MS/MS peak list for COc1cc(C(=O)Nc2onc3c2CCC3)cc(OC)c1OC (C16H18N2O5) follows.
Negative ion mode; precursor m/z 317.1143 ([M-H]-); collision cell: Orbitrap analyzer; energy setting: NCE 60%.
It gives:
(41.0029, 113)
(41.9980, 542)
(44.9977, 454)
(52.0187, 1000)
(71.0132, 525)
(122.0479, 468)
(148.0031, 459)
(163.0267, 905)
(178.0502, 167)
(243.0766, 363)
